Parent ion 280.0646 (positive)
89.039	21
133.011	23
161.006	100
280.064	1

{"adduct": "[M+H]+", "formula": "C13H13NO4S", "fragments": "161.006 C9H5OS+; 133.011 C8H5S+", "rdbe": "8", "groups": "carboxylic acid; amide; alcohol; benzene ring; thiophene", "smiles": "CC(O)(CNC(=O)c1csc2ccccc12)C(=O)O", "instrument": "Bruker timsTOF Pro 2", "collision_energy": "20/40/60 eV combined", "ccs": "160.6"}
